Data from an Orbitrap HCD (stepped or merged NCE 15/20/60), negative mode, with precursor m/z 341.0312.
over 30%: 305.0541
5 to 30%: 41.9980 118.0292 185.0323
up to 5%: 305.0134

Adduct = [M+Cl]-
Formula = C15H9F3N2O2
Smiles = c12ccccc1c(=O)n(-c1cccc(C(F)(F)F)c1)c(=O)[nH]2
